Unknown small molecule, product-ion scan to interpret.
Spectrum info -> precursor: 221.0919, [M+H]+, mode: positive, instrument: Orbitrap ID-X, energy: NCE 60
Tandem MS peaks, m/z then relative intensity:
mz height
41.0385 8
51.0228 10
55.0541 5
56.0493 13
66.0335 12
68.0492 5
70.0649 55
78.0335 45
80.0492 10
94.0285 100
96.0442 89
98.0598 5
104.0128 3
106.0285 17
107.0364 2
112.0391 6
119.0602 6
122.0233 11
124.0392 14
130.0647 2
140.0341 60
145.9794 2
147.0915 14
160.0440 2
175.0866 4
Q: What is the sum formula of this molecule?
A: C11H12N2O3
Q: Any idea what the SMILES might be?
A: O=C(O)c1cccc(C(=O)N2CCCC2)n1
Q: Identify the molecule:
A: 6-(pyrrolidine-1-carbonyl)pyridine-2-carboxylic acid
